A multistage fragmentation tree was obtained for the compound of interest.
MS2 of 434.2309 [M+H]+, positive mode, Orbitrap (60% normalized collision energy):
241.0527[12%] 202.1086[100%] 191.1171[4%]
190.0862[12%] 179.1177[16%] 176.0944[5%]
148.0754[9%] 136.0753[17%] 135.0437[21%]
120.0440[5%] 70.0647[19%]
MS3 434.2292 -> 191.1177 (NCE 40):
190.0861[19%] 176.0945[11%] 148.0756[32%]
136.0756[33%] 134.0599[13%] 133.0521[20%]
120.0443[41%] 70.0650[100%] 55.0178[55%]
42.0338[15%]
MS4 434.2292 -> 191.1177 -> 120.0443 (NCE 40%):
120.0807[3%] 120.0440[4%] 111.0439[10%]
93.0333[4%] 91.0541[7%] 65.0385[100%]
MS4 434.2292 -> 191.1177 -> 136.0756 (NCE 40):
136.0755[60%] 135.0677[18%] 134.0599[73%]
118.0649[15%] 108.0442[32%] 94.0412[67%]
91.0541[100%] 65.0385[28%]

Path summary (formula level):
C23H28N7O2+ -(C12H13N5O)-> C11H15N2O+ -(C4H9N)-> C7H6NO+
C23H28N7O2+ -(C12H13N5O)-> C11H15N2O+ -(C3H5N)-> C8H10NO+
Molecular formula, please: C23H27N7O2
Connectivity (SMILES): Cc1cc(C)n(-c2cc(N3CC(C(=O)N4CCN(c5ccc(O)cc5)CC4)C3)ncn2)n1
